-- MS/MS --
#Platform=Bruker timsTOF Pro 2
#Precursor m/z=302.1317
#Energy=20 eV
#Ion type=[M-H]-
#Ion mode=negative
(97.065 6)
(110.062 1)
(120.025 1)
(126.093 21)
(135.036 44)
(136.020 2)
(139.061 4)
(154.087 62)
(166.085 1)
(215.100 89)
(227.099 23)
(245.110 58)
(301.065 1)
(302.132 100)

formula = C16H18FN3O2
smiles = N1(c2ccc(F)cc2C#N)CC2COCCC2(C(=O)NC)C1
name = (3aR,7aR)-2-(2-cyano-4-fluorophenyl)-N-methyl-octahydropyrano[3,4-c]pyrrole-7a-carboxamide
